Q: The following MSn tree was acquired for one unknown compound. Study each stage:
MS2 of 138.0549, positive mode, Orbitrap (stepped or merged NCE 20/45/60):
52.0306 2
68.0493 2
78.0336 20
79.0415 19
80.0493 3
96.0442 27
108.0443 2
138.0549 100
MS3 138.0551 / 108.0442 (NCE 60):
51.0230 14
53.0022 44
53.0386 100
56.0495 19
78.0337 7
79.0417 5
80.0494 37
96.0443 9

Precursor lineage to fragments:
C7H8NO2+, minus CH2O gives C6H6NO+
ADDUCT: [M+H]+
FORMULA: C7H7NO2
SMILES: COC(=O)c1cccnc1
NAME: Methyl nicotinate
